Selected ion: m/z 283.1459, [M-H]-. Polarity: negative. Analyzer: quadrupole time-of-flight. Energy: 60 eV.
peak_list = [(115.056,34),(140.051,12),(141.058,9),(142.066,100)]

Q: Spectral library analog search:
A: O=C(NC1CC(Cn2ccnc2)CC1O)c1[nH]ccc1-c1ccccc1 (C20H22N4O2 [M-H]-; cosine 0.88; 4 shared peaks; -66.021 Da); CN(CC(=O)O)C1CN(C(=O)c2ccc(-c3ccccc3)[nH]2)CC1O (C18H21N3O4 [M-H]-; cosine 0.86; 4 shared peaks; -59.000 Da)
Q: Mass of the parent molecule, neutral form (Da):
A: 284.1525
Q: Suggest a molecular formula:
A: C17H20N2O2
Q: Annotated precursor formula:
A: C17H19N2O2-
Q: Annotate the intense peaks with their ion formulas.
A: 142.066 C10H8N-; 141.058 C10H7N-; 140.051 C10H6N-
Q: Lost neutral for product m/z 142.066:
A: C7H11NO2
Q: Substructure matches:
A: amide, alcohol, benzene ring, piperidine
Q: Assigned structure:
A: CC1(O)CCCN(C(=O)c2ccc(-c3ccccc3)[nH]2)C1
